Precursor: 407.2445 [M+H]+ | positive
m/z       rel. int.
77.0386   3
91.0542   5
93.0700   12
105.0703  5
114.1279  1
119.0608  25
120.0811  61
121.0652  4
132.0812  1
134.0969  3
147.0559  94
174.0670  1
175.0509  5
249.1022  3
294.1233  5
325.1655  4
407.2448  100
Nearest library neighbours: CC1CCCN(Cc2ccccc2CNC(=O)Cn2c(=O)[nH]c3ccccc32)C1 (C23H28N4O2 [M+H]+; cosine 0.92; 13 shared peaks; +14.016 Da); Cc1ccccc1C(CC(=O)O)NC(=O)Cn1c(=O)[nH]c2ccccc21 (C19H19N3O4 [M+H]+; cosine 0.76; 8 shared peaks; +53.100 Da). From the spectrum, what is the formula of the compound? C24H30N4O2. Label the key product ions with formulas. 175.0509 C9H7N2O2+; 147.0559 C8H7N2O+; 120.0811 C8H10N+; 119.0608 C7H7N2+; 93.0700 C7H9+. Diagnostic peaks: 91.0542 = benzyl/tropylium, 77.0386 = phenyl. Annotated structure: c1(CN(C)C2CCCCC2)ccccc1CNC(=O)Cn1c(=O)[nH]c2ccccc21. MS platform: Bruker timsTOF Pro 2. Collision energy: 20/40/60 eV combined. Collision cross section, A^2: 197.9.
